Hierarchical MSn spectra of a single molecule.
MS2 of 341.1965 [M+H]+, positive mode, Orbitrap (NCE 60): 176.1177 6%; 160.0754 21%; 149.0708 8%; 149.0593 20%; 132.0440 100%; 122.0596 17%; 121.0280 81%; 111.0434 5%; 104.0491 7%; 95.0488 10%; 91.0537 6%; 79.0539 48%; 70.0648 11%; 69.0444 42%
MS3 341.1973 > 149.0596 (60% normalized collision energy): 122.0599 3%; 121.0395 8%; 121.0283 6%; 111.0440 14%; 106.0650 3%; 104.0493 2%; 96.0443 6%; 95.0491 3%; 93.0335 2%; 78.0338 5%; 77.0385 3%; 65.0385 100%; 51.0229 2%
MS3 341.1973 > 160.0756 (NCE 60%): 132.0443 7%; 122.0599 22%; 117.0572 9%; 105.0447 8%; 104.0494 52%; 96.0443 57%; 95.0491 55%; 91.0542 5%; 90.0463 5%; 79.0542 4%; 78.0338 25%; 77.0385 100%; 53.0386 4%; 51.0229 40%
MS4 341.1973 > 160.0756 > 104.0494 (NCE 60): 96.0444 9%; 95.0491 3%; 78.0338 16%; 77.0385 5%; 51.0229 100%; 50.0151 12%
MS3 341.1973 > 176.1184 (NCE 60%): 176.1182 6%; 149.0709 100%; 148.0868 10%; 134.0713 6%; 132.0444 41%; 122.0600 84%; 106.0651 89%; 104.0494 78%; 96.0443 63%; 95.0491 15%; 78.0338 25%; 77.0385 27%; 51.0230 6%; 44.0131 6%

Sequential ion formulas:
C19H25N4O2+ -(C9H15N3O)-> C10H10NO+ -(C3H4O)-> C7H6N+
C19H25N4O2+ -(C9H11NO2)-> C10H14N3+
Q: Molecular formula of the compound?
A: C19H24N4O2
Q: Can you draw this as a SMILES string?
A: O=C(NC1CC(Cn2cccn2)CC1O)c1ccc(C2CCC2)nc1
